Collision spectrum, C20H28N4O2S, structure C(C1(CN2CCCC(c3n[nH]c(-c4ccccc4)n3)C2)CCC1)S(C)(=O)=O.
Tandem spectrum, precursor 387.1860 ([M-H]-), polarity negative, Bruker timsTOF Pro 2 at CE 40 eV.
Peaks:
strong (>30%): 387.1878 [C20H27N4O2S-] 325.2047 225.1152 [C13H13N4-] 78.9866 [CH3O2S-]
medium (5-30%): 227.1304 [C13H15N4-] 170.0725 [C10H8N3-] 63.9635 [O2S-]
weak (<5%): 279.1619 [C17H19N4-]
CCS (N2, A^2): 191.1
